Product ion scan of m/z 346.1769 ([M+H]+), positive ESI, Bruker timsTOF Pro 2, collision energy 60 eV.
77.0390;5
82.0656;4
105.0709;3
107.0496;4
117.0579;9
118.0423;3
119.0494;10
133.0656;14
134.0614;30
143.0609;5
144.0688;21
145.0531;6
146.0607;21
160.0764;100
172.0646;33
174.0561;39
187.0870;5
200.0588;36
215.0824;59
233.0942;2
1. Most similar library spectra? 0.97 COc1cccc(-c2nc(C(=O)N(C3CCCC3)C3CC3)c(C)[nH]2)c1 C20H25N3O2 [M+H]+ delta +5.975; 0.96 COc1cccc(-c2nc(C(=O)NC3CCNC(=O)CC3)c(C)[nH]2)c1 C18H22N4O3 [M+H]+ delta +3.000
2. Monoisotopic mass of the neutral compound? 345.1689
3. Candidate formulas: C18H23N3O4 (+2.2 ppm), C16H25F2N3OS (+2.8 ppm), C12H25F2N3O6 (-4.4 ppm), C14H29ClFNO5 (-6.4 ppm), C18H24ClN5 (-7.0 ppm); 47 CHNOPSFCl formulas within 10 ppm
4. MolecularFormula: C18H23N3O4
5. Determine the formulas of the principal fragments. 215.0824 C12H11N2O2+; 200.0588 C11H8N2O2+; 187.0870 C11H11N2O+; 172.0646 C10H8N2O+; 144.0688 C9H8N2+
6. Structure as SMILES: C1C(OC)CN(C(=O)c2nc(-c3cccc(OC)c3)[nH]c2C)C1CO
